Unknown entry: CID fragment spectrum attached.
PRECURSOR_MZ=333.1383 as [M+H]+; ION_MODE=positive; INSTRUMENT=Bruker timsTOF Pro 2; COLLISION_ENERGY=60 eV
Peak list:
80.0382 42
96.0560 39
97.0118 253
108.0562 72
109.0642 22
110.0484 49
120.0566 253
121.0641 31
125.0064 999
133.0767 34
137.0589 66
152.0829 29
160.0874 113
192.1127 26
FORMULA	C16H20N4O2S
SMILES	COC1CC(CNC(=O)c2cscc2C)N(c2ccncn2)C1
NAME	N-{[(2S,4S)-4-methoxy-1-(pyrimidin-4-yl)pyrrolidin-2-yl]methyl}-4-methylthiophene-3-carboxamide
